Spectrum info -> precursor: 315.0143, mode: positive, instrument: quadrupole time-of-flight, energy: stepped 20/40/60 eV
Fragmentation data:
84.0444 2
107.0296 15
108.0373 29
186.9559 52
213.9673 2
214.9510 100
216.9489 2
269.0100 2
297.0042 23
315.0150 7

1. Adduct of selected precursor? [M+H]+
2. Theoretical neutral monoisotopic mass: 314.0066
3. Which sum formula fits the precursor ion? C12H13BrFN2O2+
4. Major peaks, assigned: 297.0042 C12H11BrFN2O+; 214.9510 C8H5BrFO+; 186.9559 C7H5BrF+; 108.0373 C7H5F+; 107.0296 C7H4F+
5. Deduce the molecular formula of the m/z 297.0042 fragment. C12H11BrFN2O+
6. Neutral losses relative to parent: H2O (water) to 297.0042
7. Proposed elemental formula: C12H12BrFN2O2
8. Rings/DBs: 7
9. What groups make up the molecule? amide; lactam; benzene ring; aryl fluoride; aryl bromide
10. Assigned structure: Cc1c(Br)cc(F)cc1C(=O)NC1CCNC1=O
